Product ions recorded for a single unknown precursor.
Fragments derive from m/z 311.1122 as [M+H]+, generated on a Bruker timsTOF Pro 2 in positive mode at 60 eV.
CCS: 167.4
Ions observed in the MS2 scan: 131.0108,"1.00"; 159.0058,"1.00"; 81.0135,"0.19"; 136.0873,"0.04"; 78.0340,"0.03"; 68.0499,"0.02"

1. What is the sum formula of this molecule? C14H13F3N4O
2. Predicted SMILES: Cc1nnc(CNC(=O)c2cc(F)c(F)cc2F)n1C1CC1
